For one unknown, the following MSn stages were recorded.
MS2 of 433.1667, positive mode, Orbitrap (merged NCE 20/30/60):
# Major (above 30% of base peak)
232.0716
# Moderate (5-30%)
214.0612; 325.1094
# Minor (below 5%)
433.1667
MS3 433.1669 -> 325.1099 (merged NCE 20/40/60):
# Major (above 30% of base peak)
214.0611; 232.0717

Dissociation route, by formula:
C24H22FN4O3+ -(C7H8O)-> C17H14FN4O2+
adduct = [M+H]+
formula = C24H21FN4O3
smiles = COc1ccc(C2C3=C(CCCC3=O)Nc3c(C(=O)Nc4ccc(F)cc4)cnn32)cc1
name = N-(4-FLUOROPHENYL)-9-(4-METHOXYPHENYL)-8-OXO-4H,5H,6H,7H,8H,9H-PYRAZOLO[3,2-B]QUINAZOLINE-3-CARBOXAMIDE
